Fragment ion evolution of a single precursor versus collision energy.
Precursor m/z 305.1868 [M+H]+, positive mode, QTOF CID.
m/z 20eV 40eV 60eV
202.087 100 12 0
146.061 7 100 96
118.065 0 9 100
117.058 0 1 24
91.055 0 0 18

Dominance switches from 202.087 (C12H12NO2+) to 118.065 (C8H8N+) across the collision energy range.
- What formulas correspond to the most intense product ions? 202.087 C12H12NO2+; 146.061 C9H8NO+; 118.065 C8H8N+; 117.058 C8H7N+; 91.055 C7H7+
- Predicted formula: C17H24N2O3
- Top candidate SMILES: CCC(=O)N1CCc2cc(C(=O)NC(CC)COC)ccc21
- Any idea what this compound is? N-(1-methoxybutan-2-yl)-1-propanoyl-2,3-dihydro-1H-indole-5-carboxamide
